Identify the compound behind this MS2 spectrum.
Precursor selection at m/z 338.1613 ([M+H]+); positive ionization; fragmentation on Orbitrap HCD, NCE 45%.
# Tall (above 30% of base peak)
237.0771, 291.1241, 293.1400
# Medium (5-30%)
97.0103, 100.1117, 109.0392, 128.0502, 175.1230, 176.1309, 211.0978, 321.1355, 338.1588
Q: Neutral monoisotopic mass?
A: 337.1539
Q: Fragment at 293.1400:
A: C17H17N4O+
Q: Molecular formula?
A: C18H19N5O2
Q: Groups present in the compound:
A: amide, primary amine, benzene ring, pyridine, imidazole
Q: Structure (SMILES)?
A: c12ccc(NC(=O)C3(N)CCOCC3)cc1[nH]c(-c1ccccn1)n2
